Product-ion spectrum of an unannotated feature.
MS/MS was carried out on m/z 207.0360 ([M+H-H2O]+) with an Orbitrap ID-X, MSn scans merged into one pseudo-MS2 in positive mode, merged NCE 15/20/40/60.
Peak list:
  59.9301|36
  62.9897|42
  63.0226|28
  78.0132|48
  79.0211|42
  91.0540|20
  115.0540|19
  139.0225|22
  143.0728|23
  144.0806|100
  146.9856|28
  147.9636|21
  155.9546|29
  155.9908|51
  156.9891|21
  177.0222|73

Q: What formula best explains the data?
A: C10H6F2N2O2
Q: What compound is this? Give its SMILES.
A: O=C(O)c1ccn(-c2c(F)cccc2F)n1
